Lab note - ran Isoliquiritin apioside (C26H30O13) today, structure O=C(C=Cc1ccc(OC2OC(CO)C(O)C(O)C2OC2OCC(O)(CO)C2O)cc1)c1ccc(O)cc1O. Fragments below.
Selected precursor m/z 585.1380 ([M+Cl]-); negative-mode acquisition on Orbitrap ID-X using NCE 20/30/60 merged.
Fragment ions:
"mz","int","Ion"
"135.0089","999","C7H3O3-"
"255.0660","881","C15H11O4-"
"119.0503","802","C8H7O-"
"153.0193","789","C7H5O4-"
"549.1609","571","C26H29O13-"
